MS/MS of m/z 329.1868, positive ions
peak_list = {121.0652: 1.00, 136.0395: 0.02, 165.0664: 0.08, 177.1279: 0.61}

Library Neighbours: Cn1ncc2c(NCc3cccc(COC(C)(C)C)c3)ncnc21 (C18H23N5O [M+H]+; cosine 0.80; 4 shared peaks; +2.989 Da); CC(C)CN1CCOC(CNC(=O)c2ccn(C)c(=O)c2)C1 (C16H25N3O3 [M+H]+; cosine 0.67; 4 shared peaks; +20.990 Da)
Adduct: [M+H]+
Neutral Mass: 328.1787
Formula: C19H24N2O3
Smiles: CCC(C)Oc1cc(C)ccc1CNC(=O)c1c[nH]c(C)cc1=O
Name: N-{[2-(butan-2-yloxy)-4-methylphenyl]methyl}-6-methyl-4-oxo-1,4-dihydropyridine-3-carboxamide
Instrument: Bruker timsTOF Pro 2
Collision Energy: 20 eV
Ccs: 185.8
